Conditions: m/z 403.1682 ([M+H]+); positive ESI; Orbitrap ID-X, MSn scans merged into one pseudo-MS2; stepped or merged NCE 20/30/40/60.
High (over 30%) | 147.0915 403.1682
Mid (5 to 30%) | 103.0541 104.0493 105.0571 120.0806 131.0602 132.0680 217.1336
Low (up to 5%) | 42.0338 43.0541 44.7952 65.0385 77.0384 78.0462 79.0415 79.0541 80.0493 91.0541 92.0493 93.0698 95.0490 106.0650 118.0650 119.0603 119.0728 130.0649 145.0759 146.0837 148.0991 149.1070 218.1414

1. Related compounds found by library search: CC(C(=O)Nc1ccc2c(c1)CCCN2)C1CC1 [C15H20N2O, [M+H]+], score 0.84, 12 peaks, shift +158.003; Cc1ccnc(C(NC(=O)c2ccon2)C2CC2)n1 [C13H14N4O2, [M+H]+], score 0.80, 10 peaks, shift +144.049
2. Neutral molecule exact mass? 402.1613
3. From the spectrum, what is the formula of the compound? C21H26N2O4S
4. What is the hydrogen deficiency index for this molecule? 10
5. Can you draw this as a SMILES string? c12ccc(NS(=O)(=O)c3ccc(OC)c(C)c3)cc1CCCN2C(=O)C(C)C
